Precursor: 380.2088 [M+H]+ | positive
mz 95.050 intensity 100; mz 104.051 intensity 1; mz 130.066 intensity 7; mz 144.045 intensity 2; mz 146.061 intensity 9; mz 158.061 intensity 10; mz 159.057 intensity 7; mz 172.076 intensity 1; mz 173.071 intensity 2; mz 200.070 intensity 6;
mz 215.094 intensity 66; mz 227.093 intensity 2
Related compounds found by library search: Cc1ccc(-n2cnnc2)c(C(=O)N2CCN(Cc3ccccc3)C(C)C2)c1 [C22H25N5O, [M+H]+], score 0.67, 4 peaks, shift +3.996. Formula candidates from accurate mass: C21H25N5O2 (+1.8 ppm), C19H24F3N5 (+8.3 ppm), C18H26F5N3 (-8.3 ppm), C13H26FN7O5 (+9.4 ppm); 42 CHNOPSFCl formulas within 10 ppm. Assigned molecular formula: C21H25N5O2. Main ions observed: 215.094 C11H11N4O+, 130.066 C9H8N+, 95.050 C6H7O+. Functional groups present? tertiary amine, benzene ring, furan, pyrimidine. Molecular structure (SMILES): Cc1ccc2c(c1)c(=O)n(C)c1nnc(CN(Cc3ccc(C)o3)C(C)C)n21. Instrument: Bruker timsTOF Pro 2. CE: 60 eV. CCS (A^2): 191.2.
